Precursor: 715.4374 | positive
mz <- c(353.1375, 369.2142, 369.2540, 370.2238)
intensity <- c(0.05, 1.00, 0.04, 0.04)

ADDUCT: [2M+Na]+
FORMULA: C20H30N2O3
INSTRUMENT: Bruker timsTOF Pro 2
COLLISION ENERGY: 20 eV
